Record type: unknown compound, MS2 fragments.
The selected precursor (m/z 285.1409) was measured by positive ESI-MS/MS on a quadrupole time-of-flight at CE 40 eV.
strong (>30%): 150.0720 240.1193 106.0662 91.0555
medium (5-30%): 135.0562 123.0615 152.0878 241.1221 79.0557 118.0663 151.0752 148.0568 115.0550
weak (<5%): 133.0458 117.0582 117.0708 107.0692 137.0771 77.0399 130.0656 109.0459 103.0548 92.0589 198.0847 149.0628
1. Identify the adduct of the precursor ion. [M+H]+
2. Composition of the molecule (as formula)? C17H17FN2O
3. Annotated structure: NC(C(=O)N1CCc2c(F)cccc2C1)c1ccccc1
